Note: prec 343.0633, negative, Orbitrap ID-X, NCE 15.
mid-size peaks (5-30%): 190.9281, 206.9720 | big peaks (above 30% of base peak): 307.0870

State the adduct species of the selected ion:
[M+Cl]-
Exact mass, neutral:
308.0943
Possible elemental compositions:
C12H18ClFN2O4 (0.0 ppm), C13H16N4O3S (-1.3 ppm), C11H10F2N8O (-2.2 ppm), C14H17N2O4P (+4.2 ppm); 26 CHNOPSFCl formulas within 5 ppm
Write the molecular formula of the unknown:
C13H16N4O3S
What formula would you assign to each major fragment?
307.0870 C13H15N4O3S-
Assigned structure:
CCn1ncc(C(=O)Nc2ccc(S(N)(=O)=O)cc2)c1C
Putative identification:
1-ethyl-5-methyl-N-(4-sulfamoylphenyl)-1H-pyrazole-4-carboxamide
